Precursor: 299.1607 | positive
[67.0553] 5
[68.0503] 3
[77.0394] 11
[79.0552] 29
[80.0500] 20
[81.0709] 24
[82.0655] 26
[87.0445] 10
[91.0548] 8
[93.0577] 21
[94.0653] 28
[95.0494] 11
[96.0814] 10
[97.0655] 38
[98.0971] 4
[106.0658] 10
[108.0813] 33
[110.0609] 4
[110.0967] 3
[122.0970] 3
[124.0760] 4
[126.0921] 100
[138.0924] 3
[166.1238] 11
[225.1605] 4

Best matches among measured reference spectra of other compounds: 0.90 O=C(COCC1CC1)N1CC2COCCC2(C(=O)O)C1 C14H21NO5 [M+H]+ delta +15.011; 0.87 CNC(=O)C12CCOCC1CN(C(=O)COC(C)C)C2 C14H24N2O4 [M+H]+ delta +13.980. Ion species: [M+H]+. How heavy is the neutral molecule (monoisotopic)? 298.1529. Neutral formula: C14H22N2O5. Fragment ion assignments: 126.0921 C7H12NO+; 108.0813 C7H10N+; 97.0655 C6H9O+; 94.0653 C6H8N+; 93.0577 C6H7N+; 82.0655 C5H8N+; 81.0709 C6H9+; 79.0552 C6H7+. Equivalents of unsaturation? 5. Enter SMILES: OC(=O)C(C)(C)C(=O)N1CC2COCCC2(C(=O)NC)C1. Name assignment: 3-[(3aR,7aR)-7a-(methylcarbamoyl)-octahydropyrano[3,4-c]pyrrol-2-yl]-2,2-dimethyl-3-oxopropanoic acid. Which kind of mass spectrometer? Bruker timsTOF Pro 2. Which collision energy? 60 eV. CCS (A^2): 165.4.
